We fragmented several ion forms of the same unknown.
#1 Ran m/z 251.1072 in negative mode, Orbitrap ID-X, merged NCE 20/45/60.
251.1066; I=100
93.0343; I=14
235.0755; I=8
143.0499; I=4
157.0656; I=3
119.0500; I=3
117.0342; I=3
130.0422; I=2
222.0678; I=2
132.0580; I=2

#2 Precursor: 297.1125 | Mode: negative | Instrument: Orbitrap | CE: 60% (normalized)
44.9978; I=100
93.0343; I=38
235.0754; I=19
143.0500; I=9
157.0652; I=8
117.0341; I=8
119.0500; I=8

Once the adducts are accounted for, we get 252.1145 from 251.1072 as [M-H]-, 252.1143 from 297.1125 as [M+HCOO]-.
Formula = C17H16O2
Fragments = from the [M-H]- precursor, 157.0656 C11H9O-; 93.0343 C6H5O-
Class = Lignans, neolignans and related compounds
Smiles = C=CC(C=Cc1ccc(O)cc1)c1ccc(O)cc1
